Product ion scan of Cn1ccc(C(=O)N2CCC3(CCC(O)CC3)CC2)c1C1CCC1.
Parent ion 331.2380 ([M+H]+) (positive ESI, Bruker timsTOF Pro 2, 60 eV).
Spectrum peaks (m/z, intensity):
       m/z   Relative Annotation
--------------------------------
   67.0553          4      C5H7+
   77.0396         31      C6H5+
   79.0552         35      C6H7+
   81.0709          7      C6H9+
   91.0549         34      C7H7+
   93.0706         31      C7H9+
  105.0704         19      C8H9+
  106.0666         14     C7H8N+
  107.0861         15     C8H11+
  108.0451          4    C6H6NO+
  108.0833          6    C7H10N+
  121.1022          4     C9H13+
  122.0970          7    C8H12N+
  133.1017          4    C10H13+
  134.0607        100    C8H8NO+
  136.1123          5    C9H14N+
  150.0924          4   C9H12NO+
  150.1284          6   C10H16N+
  162.0920          5  C10H12NO+
Collision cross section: 184.4
